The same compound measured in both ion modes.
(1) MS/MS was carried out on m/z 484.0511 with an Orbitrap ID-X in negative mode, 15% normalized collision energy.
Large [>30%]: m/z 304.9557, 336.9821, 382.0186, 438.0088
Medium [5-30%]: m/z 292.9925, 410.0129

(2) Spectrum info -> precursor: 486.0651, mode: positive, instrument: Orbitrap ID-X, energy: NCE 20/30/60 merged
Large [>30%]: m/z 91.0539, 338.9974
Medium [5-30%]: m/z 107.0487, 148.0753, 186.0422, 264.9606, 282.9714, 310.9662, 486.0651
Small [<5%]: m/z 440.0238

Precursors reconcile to 485.0584 from 484.0511 as [M-H]-; 485.0578 from 486.0651 as [M+H]+.
1. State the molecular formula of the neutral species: C22H20BrN3O5
2. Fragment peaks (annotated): from the [M-H]- precursor, 438.0088 C20H13BrN3O4-; 410.0129 C19H13BrN3O3-; 382.0186 C18H13BrN3O2-; 336.9821 C13H10BrN2O4-; 304.9557 C12H6BrN2O3-
3. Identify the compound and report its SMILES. O(CC(=O)NCc1ccccc1)c1cc(=O)n(-c2cccc(Br)c2)nc1C(=O)OCC
